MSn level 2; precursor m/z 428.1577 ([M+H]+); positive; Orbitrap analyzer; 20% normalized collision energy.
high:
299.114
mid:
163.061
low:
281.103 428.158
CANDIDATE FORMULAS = C18H26N3O7P (-1.0 ppm), C24H24F2NO2P (-2.0 ppm), C16H20F3N9S (-2.4 ppm), C20H21N5O6 (+2.9 ppm), C16H26FNO11 (+3.4 ppm); 89 CHNOPSFCl formulas within 5 ppm
FORMULA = C20H21N5O6
PRECURSOR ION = C20H22N5O6+
FRAGMENTS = 281.103 C15H13N4O2+, 163.061 C7H7N4O+
NAME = Pemetrexed (disodium hemipenta
SMILES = NC1=NC(=O)C2C(CCc3ccc(C(=O)NC(CCC(=O)O)C(=O)O)cc3)=CN=C2N1
